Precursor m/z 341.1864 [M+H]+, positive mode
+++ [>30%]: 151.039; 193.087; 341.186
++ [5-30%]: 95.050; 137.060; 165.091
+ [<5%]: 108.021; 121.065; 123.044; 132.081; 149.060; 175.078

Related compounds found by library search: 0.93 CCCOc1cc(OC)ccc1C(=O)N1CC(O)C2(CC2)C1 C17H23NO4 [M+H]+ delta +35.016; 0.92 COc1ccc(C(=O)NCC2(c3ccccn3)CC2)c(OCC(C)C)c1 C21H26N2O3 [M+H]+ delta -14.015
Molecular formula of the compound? C20H24N2O3
Elucidated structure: CCCOc1cc(OC)ccc1C(=O)NCC1(c2ccccn2)CC1
Instrument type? Bruker timsTOF Pro 2
CE: stepped 20/40/60 eV
Collision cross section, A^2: 182.9
